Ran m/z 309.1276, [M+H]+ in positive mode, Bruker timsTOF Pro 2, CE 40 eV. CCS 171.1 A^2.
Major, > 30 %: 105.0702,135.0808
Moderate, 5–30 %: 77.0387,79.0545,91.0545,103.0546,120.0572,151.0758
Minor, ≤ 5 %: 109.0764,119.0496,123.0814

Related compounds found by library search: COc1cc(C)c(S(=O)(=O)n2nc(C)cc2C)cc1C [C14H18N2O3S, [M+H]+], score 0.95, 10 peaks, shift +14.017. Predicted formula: C15H20N2O3S. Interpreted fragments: 135.0808 C9H11O+; 120.0572 C8H8O+; 105.0702 C8H9+; 103.0546 C8H7+; 91.0545 C7H7+; 77.0387 C6H5+. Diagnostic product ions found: 77.0387 = phenyl. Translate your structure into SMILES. S(=O)(=O)(c1cc(C)c(OC)cc1C)n1cc(C)nc1CC.
